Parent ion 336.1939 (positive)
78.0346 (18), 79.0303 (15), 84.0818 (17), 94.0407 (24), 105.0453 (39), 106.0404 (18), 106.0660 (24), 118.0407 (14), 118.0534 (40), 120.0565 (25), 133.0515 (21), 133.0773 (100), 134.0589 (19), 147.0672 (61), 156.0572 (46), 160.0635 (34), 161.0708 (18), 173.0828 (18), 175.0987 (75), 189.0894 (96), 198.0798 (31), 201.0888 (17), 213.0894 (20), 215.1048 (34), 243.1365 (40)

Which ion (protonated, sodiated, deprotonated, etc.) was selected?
[M+H]+
Formula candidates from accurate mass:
C17H25F4NO (-1.8 ppm), C18H21N7 (+2.3 ppm), C14H26FN3O5 (+2.9 ppm), C17H31ClFNS (+4.9 ppm); 27 CHNOPSFCl formulas within 10 ppm
Formula:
C18H21N7
Key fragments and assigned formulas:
243.1365 C12H15N6+, 215.1048 C10H11N6+, 189.0894 C8H9N6+, 175.0987 C9H11N4+, 160.0635 C7H6N5+, 156.0572 C9H6N3+, 147.0672 C7H7N4+, 133.0773 C8H9N2+
Proposed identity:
4-[3-(phenylamino)piperidin-1-yl]-6-(1H-pyrazol-1-yl)pyrimidin-2-amine
SMILES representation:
Nc1nc(N2CCCC(Nc3ccccc3)C2)cc(-n2cccn2)n1
MS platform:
Bruker timsTOF Pro 2
CE:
60 eV
CCS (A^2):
176.2
